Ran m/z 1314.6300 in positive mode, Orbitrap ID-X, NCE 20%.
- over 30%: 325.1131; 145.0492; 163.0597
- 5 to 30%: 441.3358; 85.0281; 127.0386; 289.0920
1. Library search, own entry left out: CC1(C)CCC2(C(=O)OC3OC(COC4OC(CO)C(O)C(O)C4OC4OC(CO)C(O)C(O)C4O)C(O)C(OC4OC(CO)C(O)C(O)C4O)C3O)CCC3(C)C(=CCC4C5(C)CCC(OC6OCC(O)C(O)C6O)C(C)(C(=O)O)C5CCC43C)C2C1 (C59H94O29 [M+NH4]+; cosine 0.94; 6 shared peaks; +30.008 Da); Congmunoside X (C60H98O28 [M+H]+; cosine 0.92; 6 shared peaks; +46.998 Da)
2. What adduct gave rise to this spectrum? [M+NH4]+
3. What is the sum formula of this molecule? C60H96O30
4. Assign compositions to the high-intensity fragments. 325.1131 C12H21O10+, 289.0920 C12H17O8+, 163.0597 C6H11O5+, 145.0492 C6H9O4+, 127.0386 C6H7O3+, 85.0281 C4H5O2+
5. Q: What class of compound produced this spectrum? Prenol lipids / Terpene glycosides
6. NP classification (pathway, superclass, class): Terpenoids / Triterpenoids
7. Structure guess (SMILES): CC1(C)CCC2(C(=O)OC3OC(COC4OC(CO)C(O)C(O)C4OC4OC(CO)C(O)C(O)C4O)C(O)C(OC4OC(CO)C(O)C(O)C4O)C3O)CCC3(C)C(=CCC4C5(C)CCC(O)C(C)(C(=O)OC6OC(CO)C(O)C(O)C6O)C5CCC43C)C2C1
8. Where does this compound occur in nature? Gypsophila vaccaria, Gypsophila arabica
